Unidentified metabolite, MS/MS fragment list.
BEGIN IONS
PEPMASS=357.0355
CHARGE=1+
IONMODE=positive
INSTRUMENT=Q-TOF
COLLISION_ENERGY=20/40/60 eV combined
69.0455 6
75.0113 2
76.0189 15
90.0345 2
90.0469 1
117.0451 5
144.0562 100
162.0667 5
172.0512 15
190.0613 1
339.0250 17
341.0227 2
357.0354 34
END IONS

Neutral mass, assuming [M+H]+: 357.0355 - 1.0073 = 356.0282 Da.
The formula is C16H13BrN4O (+2.7 ppm, RDBE 12).
Candidate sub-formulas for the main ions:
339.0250 C16H12BrN4+, loss of water (H2O)
172.0512 C9H6N3O+, loss of C7H8BrN
144.0562 C8H6N3+, loss of C8H8BrNO
76.0189 C5H2N+, loss of C11H12BrN3O
69.0455 C3H5N2+, loss of C13H9BrN2O
Fragmentation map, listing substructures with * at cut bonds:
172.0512 *C(=O)c1cc(-n2cccn2)ccn1
144.0562 *c1cc(-n2cccn2)ccn1
76.0189 *c1ccnc(*)c1
69.0455 *n1cccn1
Final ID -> Cc1ccc(NC(=O)c2cc(-n3cccn3)ccn2)c(Br)c1 | C16H13BrN4O
